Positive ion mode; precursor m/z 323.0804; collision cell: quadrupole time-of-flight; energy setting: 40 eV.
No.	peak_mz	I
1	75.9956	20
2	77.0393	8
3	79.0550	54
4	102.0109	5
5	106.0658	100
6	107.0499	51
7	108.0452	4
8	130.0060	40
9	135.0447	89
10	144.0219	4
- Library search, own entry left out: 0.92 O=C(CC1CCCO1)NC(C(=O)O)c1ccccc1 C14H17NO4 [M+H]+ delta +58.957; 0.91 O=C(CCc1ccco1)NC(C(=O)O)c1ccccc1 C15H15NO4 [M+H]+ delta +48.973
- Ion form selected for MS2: [M+H]+
- From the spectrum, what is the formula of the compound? C15H15ClN2O4
- Assigned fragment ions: 135.0447 C8H7O2+, 130.0060 C5H5ClNO+, 107.0499 C7H7O+, 106.0658 C7H8N+, 79.0550 C6H7+
- Top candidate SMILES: Cc1noc(Cl)c1CCC(=O)NC(C(=O)O)c1ccccc1
